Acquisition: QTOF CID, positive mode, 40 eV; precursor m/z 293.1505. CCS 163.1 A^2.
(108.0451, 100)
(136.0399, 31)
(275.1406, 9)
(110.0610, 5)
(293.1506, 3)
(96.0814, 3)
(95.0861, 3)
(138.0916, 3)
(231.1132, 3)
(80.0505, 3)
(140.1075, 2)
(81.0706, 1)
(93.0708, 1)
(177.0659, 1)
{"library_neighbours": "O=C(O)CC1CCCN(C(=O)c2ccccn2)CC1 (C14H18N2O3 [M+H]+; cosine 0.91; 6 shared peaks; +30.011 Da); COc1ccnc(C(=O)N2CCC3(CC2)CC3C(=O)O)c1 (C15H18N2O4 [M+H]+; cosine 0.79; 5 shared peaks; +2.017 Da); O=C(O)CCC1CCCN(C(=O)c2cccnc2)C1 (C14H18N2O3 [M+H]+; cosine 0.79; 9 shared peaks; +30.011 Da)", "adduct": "[M+H]+", "candidate_formulas": "C8H20N8O2S (+0.8 ppm), C18H19F3 (-2.3 ppm), C15H20N2O4 (+3.1 ppm), C9H21N6O3P (+6.7 ppm); 24 CHNOPSFCl formulas within 10 ppm", "formula": "C15H20N2O4", "fragments": "275.1406 C15H19N2O3+, 136.0399 C7H6NO2+, 108.0451 C6H6NO+", "groups": "carboxylic acid, amide, pyridine, piperidine", "name": "3-[1-(1-methyl-6-oxo-1,6-dihydropyridine-2-carbonyl)piperidin-3-yl]propanoic acid", "smiles": "Cn1c(C(=O)N2CCCC(CCC(=O)O)C2)cccc1=O"}
